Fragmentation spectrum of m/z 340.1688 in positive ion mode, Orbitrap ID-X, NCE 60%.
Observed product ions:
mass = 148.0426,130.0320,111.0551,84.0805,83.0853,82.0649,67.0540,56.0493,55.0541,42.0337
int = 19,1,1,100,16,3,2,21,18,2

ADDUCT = [M+H]+
PRECURSOR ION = C16H26N3O3S+
FORMULA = C16H25N3O3S
GROUPS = sulfonamide; piperidine
SMILES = Cc1ccc(OC2CCCN(S(=O)(=O)C3CCCCC3)C2)nn1
